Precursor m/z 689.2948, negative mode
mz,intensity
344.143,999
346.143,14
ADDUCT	[2M-H]-
FORMULA	C18H23N3O2S
RDBE	9
INSTRUMENT	Bruker timsTOF Pro 2
COLLISION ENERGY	40 eV
CCS	267.6
